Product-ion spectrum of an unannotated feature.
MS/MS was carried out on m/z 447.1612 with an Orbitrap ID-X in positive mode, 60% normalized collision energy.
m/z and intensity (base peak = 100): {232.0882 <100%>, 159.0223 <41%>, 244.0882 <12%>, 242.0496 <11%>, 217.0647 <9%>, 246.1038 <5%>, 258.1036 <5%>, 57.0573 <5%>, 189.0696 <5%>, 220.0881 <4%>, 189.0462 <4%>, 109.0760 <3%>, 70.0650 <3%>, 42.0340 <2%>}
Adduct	[M+H]+
Neutral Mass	446.1536
Precursor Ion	C20H24FN6O3S+
Fragments	258.1036 C14H13FN3O+; 246.1038 C13H13FN3O+; 244.0882 C13H11FN3O+; 232.0882 C12H11FN3O+; 159.0223 C5H7N2O2S+
Formula	C20H23FN6O3S
Rdbe	12
Groups	methoxy; sulfonamide; benzene ring; pyrazole; pyrimidine; aryl fluoride
Smiles	COc1ccc(-c2ncnc(N3CC(N(C)S(=O)(=O)c4c(C)n[nH]c4C)C3)c2F)cc1
